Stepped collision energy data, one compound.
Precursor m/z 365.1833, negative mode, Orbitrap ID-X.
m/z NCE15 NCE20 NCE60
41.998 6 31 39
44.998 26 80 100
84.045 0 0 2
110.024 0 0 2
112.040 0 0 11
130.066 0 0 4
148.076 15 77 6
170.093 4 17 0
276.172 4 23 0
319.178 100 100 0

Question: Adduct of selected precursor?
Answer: [M+HCOO]-
Question: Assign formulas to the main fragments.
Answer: 319.178 C16H23N4O3-; 276.172 C15H22N3O2-; 170.093 C7H12N3O2-; 148.076 C9H10NO-; 112.040 C5H6NO2-; 41.998 CNO-
Question: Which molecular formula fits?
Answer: C16H24N4O3
Question: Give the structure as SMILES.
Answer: CC(NC(=O)CNC(C)(C(N)=O)c1ccccc1)C(=O)N(C)C
